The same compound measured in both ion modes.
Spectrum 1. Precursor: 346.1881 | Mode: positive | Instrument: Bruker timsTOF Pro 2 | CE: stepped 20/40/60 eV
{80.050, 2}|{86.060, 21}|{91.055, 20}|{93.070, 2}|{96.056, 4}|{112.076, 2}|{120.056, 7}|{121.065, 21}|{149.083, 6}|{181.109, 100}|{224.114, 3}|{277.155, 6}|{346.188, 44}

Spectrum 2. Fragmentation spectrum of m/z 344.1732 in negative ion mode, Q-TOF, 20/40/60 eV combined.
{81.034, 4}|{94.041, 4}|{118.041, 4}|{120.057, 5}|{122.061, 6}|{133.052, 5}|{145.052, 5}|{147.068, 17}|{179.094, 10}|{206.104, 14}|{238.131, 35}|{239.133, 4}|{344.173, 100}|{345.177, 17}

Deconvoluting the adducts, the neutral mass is 345.1808 from 346.1881 as [M+H]+, 345.1805 from 344.1732 as [M-H]-.
From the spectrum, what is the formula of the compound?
C17H23N5O3
Can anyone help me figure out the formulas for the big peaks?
from the [M-H]- precursor, 238.131 C10H16N5O2-, 206.104 C9H12N5O-, 179.094 C8H11N4O-, 147.068 C7H7N4-, 122.061 C7H8NO-
Structure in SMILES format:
COc1ccccc1CNC(=O)CN1CC(OC)CC1c1ncn[nH]1
